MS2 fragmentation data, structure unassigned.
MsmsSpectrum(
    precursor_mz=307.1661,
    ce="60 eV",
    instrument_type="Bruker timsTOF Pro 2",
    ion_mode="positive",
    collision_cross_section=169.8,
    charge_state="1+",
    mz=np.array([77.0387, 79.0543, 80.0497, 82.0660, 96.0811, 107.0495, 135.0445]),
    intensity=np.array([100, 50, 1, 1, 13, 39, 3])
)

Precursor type [M+H]+; M(neutral) = 307.1661 - 1.0073 = 306.1588 Da.
Mass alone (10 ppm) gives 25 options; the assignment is C16H22N2O4, error +2.8 ppm, RDBE 7.
The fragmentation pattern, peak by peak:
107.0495 C7H7O+, loss of C9H16N2O3
96.0811 C6H10N+, loss of C10H13NO4
79.0543 C6H7+, loss of C10H16N2O4
77.0387 C6H5+, loss of C10H18N2O4
Identity: 2-[1-(2-cyclopropylfuran-3-carbonyl)-3-hydroxypiperidin-3-yl]-N-methylacetamide, C16H22N2O4, structure C1CN(C(=O)c2ccoc2C2CC2)CC(O)(CC(=O)NC)C1.
